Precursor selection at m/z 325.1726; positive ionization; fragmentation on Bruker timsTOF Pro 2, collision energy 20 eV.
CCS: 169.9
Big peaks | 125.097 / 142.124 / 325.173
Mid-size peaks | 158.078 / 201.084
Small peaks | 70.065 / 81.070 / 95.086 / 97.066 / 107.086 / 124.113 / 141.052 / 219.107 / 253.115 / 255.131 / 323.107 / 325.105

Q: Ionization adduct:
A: [M+H]+
Q: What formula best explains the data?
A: C17H22F2N2O2
Q: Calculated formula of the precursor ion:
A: C17H23F2N2O2+
Q: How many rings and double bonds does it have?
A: 7
Q: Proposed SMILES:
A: CC1(C)C(NC(=O)NCCc2cccc(F)c2F)C2CCOC21
